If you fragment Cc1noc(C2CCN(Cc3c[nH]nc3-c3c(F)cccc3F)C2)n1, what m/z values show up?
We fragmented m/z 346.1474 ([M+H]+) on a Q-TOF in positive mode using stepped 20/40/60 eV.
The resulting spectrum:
{125.072, 31};
{140.031, 64};
{154.098, 167};
{164.031, 120};
{166.047, 245};
{193.058, 999};
{346.148, 27}
CCS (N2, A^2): 179.7
